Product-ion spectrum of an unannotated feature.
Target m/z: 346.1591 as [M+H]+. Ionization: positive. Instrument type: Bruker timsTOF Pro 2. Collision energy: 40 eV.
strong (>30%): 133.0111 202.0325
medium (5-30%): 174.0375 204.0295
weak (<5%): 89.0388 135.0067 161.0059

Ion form [M+H]+; neutral M computed as 346.1591 - 1.0073 = 345.1518.
Elemental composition C18H23N3O2S (+2.1 ppm, RDBE 9), picked from 59 formulas within 10 ppm.
Top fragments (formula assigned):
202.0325 C11H8NOS+, loss of C7H16N2O
174.0375 C10H8NS+, loss of C8H16N2O2
Verdict: Cc1nc(-c2ccccc2)c(C(=O)N2CCC(O)(CN(C)C)C2)s1 (formula C18H23N3O2S).
